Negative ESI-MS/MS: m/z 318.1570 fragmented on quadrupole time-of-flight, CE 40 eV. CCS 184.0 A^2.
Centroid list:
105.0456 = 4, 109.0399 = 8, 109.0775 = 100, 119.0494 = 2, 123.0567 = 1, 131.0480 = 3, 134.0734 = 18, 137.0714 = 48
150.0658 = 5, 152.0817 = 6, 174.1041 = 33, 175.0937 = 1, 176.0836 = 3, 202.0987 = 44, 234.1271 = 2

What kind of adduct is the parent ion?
[M-H]-
Formula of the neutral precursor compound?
C15H21N5O3
Can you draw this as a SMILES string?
COC1CC(c2nc(C)no2)N(C(=O)c2cc(C(C)C)[nH]n2)C1
